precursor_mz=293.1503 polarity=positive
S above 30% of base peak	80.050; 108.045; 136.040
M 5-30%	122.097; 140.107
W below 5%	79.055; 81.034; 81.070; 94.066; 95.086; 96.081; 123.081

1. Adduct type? [M+H]+
2. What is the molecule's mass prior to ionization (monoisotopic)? 292.1423
3. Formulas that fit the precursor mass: C12H21FN2O5 (-1.5 ppm), C15H20N2O4 (+2.5 ppm), C10H21ClN6O2 (+5.4 ppm), C16H21FN2S (+7.1 ppm), C10H18F2N6O2 (-9.9 ppm); 24 CHNOPSFCl formulas within 10 ppm
4. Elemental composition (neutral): C15H20N2O4
5. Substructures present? carboxylic acid, amide, pyridine, piperidine
6. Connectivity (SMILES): Cc1ccc(C(=O)N2CCCCC2CCC(=O)O)c(=O)[nH]1
7. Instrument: Bruker timsTOF Pro 2
8. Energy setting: 60 eV
9. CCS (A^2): 164.9
